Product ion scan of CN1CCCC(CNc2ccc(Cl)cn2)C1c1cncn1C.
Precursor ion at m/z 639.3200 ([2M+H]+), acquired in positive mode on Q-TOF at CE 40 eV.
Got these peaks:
110.094[4.6] C7H12N+ / 180.151[42.9] C10H18N3+ / 192.149[14.8] C11H18N3+ / 320.164[100.0] C16H23ClN5+
